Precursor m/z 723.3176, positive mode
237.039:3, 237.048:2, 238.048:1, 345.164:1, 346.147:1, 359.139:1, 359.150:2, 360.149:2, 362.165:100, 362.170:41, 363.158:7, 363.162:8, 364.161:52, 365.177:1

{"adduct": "[2M+H]+", "neutral_mass": "361.1557", "formula": "C19H24ClN3O2", "instrument": "Bruker timsTOF Pro 2", "collision_energy": "20 eV", "ccs": "271.2"}
